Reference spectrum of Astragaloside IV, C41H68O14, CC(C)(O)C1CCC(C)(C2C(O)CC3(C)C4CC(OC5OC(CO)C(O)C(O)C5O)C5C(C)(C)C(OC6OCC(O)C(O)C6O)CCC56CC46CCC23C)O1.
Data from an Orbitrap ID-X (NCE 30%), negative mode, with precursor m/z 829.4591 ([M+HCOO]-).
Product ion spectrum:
mass/charge;Intensity
71.0135;72
89.0239;100
119.0345;80
